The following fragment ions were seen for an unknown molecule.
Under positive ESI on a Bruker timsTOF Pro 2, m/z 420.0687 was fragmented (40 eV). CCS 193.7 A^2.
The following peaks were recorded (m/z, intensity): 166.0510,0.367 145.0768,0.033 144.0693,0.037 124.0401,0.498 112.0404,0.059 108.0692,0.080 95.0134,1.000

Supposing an [M+H]+ ion, M works out to 420.0687 - 1.0073 = 419.0614 Da.
Accurate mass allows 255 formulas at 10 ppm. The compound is C18H17N3O5S2 (+1.1 ppm, 12 rings plus double bonds).
Main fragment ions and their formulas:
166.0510 C8H8NO3+, loss of C10H10N2O2S2
145.0768 C9H9N2+, loss of C9H9NO5S2
144.0693 C9H8N2+, loss of C9H10NO5S2
124.0401 C6H6NO2+, loss of C12H12N2O3S2
112.0404 C5H6NO2+, loss of C13H12N2O3S2
108.0692 C6H8N2+, loss of C12H10NO5S2
95.0134 C5H3O2+, loss of C13H15N3O3S2
Answer: C18H17N3O5S2, c1(S(=O)(=O)Nc2ccccc2NC(=O)CCNC(=O)c2ccoc2)cccs1
